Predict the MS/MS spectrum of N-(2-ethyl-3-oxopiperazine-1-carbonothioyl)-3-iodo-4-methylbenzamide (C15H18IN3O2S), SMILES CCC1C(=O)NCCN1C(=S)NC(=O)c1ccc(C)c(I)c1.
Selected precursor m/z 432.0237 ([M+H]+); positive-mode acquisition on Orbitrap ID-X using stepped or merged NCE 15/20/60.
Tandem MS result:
m/z 69.0329 0.18 | 90.0456 0.24 | 103.0317 0.32 | 143.0633 0.53 | 171.0585 1.00 | 244.9455 0.55 | 346.9704 0.32 | 404.0286 0.18
